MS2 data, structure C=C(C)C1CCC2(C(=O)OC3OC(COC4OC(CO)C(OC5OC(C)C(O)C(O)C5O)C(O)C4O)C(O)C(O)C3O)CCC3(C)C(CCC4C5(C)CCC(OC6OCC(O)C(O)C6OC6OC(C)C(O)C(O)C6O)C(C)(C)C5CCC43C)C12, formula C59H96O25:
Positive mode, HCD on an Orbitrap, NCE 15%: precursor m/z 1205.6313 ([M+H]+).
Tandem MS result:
85.0281 25 C4H5O2+
111.0443 33 C6H7O2+
129.0547 39 C6H9O3+
147.0655 32 C6H11O4+
273.0981 44 C12H17O7+
279.1085 56 C11H19O8+
293.1239 100 C12H21O8+
309.1190 60 C12H21O9+
439.3575 20
